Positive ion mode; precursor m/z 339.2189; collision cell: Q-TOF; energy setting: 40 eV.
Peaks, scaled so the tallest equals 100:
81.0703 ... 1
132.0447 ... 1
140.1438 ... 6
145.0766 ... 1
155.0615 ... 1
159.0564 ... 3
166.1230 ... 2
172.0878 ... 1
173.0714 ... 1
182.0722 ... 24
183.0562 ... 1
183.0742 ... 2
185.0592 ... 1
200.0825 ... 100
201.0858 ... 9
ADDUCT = [M+H]+
FORMULA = C20H26N4O
SMILES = Cn1cc(NC(=O)N2CCC3(CCCCC3)C2)c(-c2ccccc2)n1
NAME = N-(1-methyl-3-phenyl-1H-pyrazol-4-yl)-2-azaspiro[4.5]decane-2-carboxamide
